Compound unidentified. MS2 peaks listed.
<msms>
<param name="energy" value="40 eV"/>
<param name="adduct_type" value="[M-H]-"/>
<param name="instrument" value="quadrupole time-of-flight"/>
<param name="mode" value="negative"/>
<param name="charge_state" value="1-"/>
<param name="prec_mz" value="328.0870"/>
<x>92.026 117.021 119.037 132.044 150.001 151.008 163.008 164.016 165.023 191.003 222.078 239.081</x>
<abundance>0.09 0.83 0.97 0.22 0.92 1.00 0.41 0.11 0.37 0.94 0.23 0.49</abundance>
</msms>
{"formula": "C15H15N5O2S", "smiles": "COc1ccc(C)cc1NC(=O)CSc1ncnc2[nH]cnc12", "name": "N-(2-methoxy-5-methylphenyl)-2-(9H-purin-6-ylsulfanyl)acetamide"}
